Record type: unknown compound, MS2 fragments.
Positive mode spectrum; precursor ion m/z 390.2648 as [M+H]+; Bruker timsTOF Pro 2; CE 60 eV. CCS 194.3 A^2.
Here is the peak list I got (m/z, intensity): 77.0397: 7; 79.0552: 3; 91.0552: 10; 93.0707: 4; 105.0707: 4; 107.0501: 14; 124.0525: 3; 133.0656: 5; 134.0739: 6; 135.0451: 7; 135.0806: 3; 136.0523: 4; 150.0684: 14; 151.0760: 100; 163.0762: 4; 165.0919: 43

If [M+H]+ is correct, the neutral compound is 390.2648 - 1.0073 = 389.2575 Da.
10 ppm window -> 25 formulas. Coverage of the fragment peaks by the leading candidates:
C16H35N7O2S +0.6 ppm, 93%
C23H35NO4 +2.4 ppm, 100%
C19H31N7O2 +9.2 ppm, 100%
Fragment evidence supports C23H35NO4 and C19H31N7O2 equally; accepted formula C23H35NO4 at +2.4 ppm with RDBE 7.
How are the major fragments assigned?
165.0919 C10H13O2+, loss of C13H23NO2
151.0760 C9H11O2+, loss of C14H25NO2
150.0684 C9H10O2+, loss of C14H26NO2
135.0451 C8H7O2+, loss of C15H29NO2
107.0501 C7H7O+, loss of C16H29NO3
91.0552 C7H7+, loss of C16H29NO4
77.0397 C6H5+, loss of C17H31NO4; phenyl
Substructure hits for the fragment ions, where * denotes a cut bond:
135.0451 *c1ccc(OC)c(OC)c1
Note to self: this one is CCOC1CC2(CCN(C(=O)C(CC)(CC)c3ccc(OC)c(OC)c3)C2)C1, C23H35NO4.
A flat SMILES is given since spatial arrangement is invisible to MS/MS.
